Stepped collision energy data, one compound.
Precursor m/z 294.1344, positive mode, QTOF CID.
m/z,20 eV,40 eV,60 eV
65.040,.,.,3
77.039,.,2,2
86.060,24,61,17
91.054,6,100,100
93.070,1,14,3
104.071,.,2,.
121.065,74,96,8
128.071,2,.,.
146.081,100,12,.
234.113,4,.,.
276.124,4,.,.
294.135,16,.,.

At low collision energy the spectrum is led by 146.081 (C6H12NO3+); at high energy, 91.054 (C7H7+) takes over.
adduct	[M+H]+
formula	C15H19NO5
smiles	COc1ccccc1CC(=O)N1CCOCC1CC(=O)O
